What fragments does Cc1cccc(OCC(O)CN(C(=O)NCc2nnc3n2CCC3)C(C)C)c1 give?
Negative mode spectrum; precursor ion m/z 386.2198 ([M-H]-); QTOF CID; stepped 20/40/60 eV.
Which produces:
{107.0510, 100; 163.0990, 13; 236.1158, 7; 278.1626, 18}
